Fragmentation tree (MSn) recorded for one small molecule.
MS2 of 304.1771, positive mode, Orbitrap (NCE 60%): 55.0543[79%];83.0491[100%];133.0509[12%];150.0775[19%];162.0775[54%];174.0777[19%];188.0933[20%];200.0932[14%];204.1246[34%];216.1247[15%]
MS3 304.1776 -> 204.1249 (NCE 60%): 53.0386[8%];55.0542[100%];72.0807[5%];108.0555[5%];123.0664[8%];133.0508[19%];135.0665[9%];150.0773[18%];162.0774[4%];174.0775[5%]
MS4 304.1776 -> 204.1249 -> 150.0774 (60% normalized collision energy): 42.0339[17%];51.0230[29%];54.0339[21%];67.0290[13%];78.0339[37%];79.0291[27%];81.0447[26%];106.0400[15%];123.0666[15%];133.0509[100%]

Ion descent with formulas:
C15H22N5O2+ -(C5H8O2)-> C10H14N5+ -(C4H6)-> C6H8N5+
adduct	[M+H]+
formula	C15H21N5O2
smiles	Cn1ncc2c(N3CC(C)(C)OC4(CCOC4)C3)ncnc21
